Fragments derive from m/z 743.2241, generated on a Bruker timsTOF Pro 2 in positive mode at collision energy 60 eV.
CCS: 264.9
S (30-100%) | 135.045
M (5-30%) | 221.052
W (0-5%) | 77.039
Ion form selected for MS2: [2M+H]+
Q: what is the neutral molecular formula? C19H15F2N3O3
Ion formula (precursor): C38H31F4N6O6+
Assigned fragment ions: 221.052 C11H7F2N2O+, 135.045 C8H7O2+
Which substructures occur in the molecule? amide; benzene ring; pyrazole; aryl fluoride
Report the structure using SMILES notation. Cc1cn(-c2c(F)cccc2F)nc1C(=O)NCc1ccc2c(c1)OCO2
